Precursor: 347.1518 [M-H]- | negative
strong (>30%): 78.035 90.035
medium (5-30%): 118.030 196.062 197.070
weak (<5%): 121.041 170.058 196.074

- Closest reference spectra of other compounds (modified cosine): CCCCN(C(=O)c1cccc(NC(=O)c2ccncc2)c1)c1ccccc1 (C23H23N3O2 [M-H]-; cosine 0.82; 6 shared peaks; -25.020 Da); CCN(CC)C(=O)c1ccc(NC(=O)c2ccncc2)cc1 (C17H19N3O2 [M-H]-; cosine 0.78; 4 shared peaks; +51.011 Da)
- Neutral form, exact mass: 348.1586
- What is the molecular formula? C20H20N4O2
- Fragment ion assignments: 197.070 C12H9N2O-, 196.074 C13H10NO-, 196.062 C12H8N2O-, 118.030 C7H4NO-, 90.035 C6H4N-, 78.035 C5H4N-
- Structure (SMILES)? c1cc(CNC(=O)c2cccc(NC(=O)c3cccnc3)c2)n(C)c1C
- Instrument: Bruker timsTOF Pro 2
- CE: 60 eV
- Collision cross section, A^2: 189.9
